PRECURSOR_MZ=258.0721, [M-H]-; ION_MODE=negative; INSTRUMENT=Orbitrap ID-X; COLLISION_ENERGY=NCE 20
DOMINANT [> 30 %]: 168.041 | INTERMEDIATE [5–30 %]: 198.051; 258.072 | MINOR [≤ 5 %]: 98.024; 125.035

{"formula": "C9H13N3O6", "smiles": "NC(=O)c1n[nH]c(C2OC(CO)C(O)C2O)c1O", "name": "Pyrazofurin"}
